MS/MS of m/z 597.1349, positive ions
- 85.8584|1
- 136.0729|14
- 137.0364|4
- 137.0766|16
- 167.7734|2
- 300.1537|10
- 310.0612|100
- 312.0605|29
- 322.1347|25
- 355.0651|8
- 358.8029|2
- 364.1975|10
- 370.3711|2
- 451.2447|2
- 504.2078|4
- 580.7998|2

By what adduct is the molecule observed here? [2M+Na]+. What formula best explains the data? C13H15ClFNO3. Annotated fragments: 136.0729 C6H11NNaO+. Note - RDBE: 6. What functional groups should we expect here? carboxylic acid, amide, benzene ring, aryl fluoride, aryl chloride. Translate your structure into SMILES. CC(C)N(CCC(=O)O)C(=O)c1ccc(F)c(Cl)c1. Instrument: Bruker timsTOF Pro 2. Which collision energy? 40 eV. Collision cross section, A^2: 278.7.
